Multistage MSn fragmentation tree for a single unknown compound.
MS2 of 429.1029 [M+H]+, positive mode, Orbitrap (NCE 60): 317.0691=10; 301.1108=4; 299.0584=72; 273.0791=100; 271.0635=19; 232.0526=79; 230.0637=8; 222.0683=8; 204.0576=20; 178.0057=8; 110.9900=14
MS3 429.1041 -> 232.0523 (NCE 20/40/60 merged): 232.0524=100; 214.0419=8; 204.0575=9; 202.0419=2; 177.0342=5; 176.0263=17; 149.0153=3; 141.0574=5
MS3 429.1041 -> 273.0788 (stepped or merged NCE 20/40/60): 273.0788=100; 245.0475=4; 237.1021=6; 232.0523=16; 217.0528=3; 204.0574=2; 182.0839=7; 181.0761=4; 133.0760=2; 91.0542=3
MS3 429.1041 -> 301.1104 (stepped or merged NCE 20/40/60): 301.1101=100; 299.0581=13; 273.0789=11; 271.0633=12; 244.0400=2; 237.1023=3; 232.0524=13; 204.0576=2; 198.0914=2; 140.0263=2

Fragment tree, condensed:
C22H22ClN2O3S+ -(C9H11NO2S)-> C13H11ClNO+
C22H22ClN2O3S+ -(C7H8O2S)-> C15H14ClN2O+
C22H22ClN2O3S+ -(C5H4O2S)-> C17H18ClN2O+
{"formula": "C22H21ClN2O3S", "smiles": "CCOC(=O)C1=C(N)N(c2ccc(Cl)cc2)C2=C(C(=O)CCC2)C1c1cccs1"}
